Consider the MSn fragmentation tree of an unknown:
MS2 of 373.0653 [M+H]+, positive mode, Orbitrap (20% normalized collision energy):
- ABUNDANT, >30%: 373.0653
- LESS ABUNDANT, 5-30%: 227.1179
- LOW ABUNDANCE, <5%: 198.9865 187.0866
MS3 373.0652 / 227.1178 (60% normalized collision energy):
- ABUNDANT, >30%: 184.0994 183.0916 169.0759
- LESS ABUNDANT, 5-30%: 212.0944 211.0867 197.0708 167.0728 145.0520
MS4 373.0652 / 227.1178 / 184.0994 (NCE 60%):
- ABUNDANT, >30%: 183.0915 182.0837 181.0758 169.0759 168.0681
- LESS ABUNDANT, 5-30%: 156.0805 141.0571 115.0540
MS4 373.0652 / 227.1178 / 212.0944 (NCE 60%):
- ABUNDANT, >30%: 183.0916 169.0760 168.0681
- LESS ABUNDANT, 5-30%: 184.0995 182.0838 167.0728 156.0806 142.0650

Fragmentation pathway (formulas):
C17H18BrN4O+, minus C3H3BrN2 gives C14H15N2O+, minus C2H3O gives C12H12N2+
C17H18BrN4O+, minus C3H3BrN2 gives C14H15N2O+, minus CH3 gives C13H12N2O+
FORMULA	C17H17BrN4O
NAME	4-{3-[(4-bromo-1H-pyrazol-1-yl)methyl]azetidin-1-yl}-6-methoxyquinoline
SMILES	COc1ccc2nccc(N3CC(Cn4cc(Br)cn4)C3)c2c1
